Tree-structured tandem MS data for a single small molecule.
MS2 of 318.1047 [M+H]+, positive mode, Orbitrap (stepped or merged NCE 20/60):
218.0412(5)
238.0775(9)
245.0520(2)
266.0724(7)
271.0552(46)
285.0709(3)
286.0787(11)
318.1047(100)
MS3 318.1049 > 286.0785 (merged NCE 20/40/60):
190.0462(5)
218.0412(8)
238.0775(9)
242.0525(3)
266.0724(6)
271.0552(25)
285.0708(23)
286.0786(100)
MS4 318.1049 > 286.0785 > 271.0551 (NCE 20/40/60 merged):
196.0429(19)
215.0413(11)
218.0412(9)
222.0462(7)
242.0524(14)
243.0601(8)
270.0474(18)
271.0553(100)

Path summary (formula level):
C16H14F2N3O2+ -(CH4O)-> C15H10F2N3O+ -(CH3)-> C14H7F2N3O+
{"formula": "C16H13F2N3O2", "smiles": "COC(=O)c1cc2c(ncn2C)c(F)c1Nc1ccccc1F"}
